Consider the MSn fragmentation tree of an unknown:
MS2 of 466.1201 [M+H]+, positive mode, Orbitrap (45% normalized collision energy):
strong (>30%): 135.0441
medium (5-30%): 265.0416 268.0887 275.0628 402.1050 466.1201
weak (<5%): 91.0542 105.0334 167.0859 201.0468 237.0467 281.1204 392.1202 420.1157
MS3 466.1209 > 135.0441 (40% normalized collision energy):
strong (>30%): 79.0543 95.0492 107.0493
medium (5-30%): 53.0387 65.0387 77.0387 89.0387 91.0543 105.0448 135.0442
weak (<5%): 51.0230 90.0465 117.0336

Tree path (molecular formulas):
C29H21ClNO3+ -(C21H14ClNO)-> C8H7O2+
What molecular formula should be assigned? C29H20ClNO3. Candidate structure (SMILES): O=C(O)c1cccc(CN2C(=O)C(=C(c3ccccc3)c3ccc(Cl)cc3)c3ccccc32)c1.
